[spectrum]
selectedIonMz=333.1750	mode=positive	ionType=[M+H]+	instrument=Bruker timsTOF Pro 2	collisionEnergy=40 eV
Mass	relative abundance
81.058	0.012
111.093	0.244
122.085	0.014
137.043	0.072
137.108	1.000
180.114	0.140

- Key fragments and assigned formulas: 180.114 C9H14N3O+, 137.108 C8H13N2+, 137.043 C8H9S+, 111.093 C6H11N2+
- Molecular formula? C17H24N4OS
- Inferred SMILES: Cc1nn(C)c(C)c1C(C)NC(=O)NCc1ccc(SC)cc1
